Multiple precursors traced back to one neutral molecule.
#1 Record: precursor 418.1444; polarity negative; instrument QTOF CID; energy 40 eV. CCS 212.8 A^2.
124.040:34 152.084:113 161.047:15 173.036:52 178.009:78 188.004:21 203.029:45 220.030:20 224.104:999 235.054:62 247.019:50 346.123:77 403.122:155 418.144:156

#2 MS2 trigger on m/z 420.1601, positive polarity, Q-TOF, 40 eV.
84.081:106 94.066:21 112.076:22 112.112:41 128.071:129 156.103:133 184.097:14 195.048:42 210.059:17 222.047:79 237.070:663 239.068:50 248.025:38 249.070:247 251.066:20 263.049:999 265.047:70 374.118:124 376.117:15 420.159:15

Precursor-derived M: 419.1517 from 418.1444 as [M-H]-; 419.1528 from 420.1601 as [M+H]+.
FORMULA: C20H25N3O5S
FRAGMENTS: from the [M+H]+ precursor, 374.118 C18H20N3O4S+, 156.103 C8H14NO2+, 128.071 C6H10NO2+, 112.112 C7H14N+, 84.081 C5H10N+
SMILES: CCOC(=O)N1CCCC(C(=O)Nc2nc(-c3ccc(OC)cc3OC)cs2)C1
